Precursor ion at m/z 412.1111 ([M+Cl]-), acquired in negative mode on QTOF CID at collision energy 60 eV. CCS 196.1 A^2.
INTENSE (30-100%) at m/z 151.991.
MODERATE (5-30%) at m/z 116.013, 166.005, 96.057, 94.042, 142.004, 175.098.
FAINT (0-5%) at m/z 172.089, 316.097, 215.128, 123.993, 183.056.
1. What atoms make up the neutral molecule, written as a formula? C18H21ClFN5O
2. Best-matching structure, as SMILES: O=C(CN1CCCC(c2nncn2C2CC2)C1)Nc1cc(Cl)ccc1F
